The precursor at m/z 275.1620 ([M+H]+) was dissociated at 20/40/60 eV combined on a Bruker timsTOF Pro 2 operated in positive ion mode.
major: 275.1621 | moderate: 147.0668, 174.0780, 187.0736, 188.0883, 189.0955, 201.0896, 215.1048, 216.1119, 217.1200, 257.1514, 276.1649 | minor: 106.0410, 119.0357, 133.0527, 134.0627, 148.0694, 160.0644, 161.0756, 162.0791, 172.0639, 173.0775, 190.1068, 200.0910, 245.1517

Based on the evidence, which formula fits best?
C13H18N6O
Hydrogen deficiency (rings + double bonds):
8
What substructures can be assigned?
pyrazole; pyrimidine
Elucidated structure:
CC1CN(c2ncnc(-n3cccn3)c2N)CCCO1
